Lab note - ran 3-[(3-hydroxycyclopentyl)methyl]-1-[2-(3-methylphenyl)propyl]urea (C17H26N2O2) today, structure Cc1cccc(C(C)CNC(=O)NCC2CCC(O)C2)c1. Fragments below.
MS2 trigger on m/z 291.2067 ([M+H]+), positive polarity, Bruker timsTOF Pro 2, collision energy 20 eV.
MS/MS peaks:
30-100%: 98.097 [C6H12N+] / 116.107 [C6H14NO+] / 133.102 [C10H13+] / 150.128 [C10H16N+] / 273.197 [C17H25N2O+] / 291.207 [C17H27N2O2+]. 5-30%: 81.070 [C6H9+] / 105.070 [C8H9+]. 0-5%: 79.055 [C6H7+] / 99.081 [C6H11O+].
